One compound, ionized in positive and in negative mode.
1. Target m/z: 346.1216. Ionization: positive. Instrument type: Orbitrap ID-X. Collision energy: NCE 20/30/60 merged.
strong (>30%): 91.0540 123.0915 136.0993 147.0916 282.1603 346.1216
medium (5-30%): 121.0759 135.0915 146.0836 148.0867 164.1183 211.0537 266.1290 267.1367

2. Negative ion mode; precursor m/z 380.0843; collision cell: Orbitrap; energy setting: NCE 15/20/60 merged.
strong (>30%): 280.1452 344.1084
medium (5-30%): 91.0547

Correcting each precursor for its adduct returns 345.1143 from 346.1216 as [M+H]+, 345.1149 from 380.0843 as [M+Cl]-.
formula	C17H19N3O3S
fragments	from the [M+H]+ precursor, 282.1603 C17H20N3O+; 267.1367 C16H17N3O+; 147.0916 C9H11N2+; 136.0993 C8H12N2+; 91.0540 C7H7+
smiles	Cc1cc2c(cc1NC(=O)Cc1ccccc1)N(C)S(=O)(=O)N2C
